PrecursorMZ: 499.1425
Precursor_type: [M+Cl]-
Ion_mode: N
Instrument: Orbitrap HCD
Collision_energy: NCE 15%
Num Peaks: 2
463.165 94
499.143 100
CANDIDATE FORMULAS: C24H25ClN6O2 (+0.7 ppm), C22H21FN8O3 (+2.2 ppm), C13H31F2N8O2PS2 (+3.0 ppm), C18H26F6N2O5 (-3.2 ppm); 130 CHNOPSFCl formulas within 5 ppm
FORMULA: C24H25ClN6O2
FRAGMENTS: 463.165 C24H24ClN6O2-
NEUTRAL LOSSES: ClH (hydrogen chloride) to 463.165
SMILES: C=CC(=O)Nc1cccc(Oc2nc(Nc3ccc(N4CCN(C)CC4)cc3)ncc2Cl)c1
